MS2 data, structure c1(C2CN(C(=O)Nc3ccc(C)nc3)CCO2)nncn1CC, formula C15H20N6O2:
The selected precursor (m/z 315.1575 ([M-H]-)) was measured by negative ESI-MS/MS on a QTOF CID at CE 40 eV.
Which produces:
(66.035,7.4%)(C4H4N-) (69.046,13.3%)(C3H5N2-) (81.033,4.2%) (82.041,100.0%)(C3H4N3-) (84.046,97.5%)(C4H6NO-) (94.041,3.2%)(C4H4N3-) (107.062,73.8%)(C6H7N2-) (108.044,8.3%) (110.036,5.3%)(C4H4N3O-) (110.072,4.1%)(C5H8N3-) (120.056,3.5%)(C6H6N3-) (123.067,90.5%)(C5H7N4-) (135.067,2.9%)(C6H7N4-) (138.067,4.3%)(C6H8N3O-) (151.098,39.1%)(C7H11N4-) (153.078,19.0%)(C6H9N4O-) (163.098,2.7%)(C8H11N4-) (181.109,2.5%)(C8H13N4O-)
